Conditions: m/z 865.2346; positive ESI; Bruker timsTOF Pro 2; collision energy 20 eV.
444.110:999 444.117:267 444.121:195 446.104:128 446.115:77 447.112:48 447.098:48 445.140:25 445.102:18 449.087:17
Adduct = [2M+Na]+
Neutral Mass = 421.1242
Formula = C18H23N5O3S2
Rdbe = 10
